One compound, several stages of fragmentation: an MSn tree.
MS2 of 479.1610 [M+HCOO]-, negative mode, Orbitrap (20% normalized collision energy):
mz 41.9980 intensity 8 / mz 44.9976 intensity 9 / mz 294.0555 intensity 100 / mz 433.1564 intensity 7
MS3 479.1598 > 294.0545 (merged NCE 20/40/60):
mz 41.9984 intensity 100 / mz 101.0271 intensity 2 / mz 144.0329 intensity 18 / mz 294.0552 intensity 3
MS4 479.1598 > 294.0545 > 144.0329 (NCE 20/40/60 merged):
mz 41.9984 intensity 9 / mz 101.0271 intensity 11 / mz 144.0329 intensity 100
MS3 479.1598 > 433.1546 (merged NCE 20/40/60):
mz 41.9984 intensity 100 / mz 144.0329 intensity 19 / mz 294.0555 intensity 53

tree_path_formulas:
C21H27N4O7S- -(C9H15NO3)-> C12H12N3O4S-
C21H27N4O7S- -(CH2O2)-> C20H25N4O5S-
Molecular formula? C20H26N4O5S. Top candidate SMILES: CC1CCC(NC(=O)c2nnc(-c3ccc(S(=O)(=O)N4CCOCC4)cc3)o2)CC1. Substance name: N-(4-METHYLCYCLOHEXYL)-5-[4-(MORPHOLINE-4-SULFONYL)PHENYL]-1,3,4-OXADIAZOLE-2-CARBOXAMIDE.
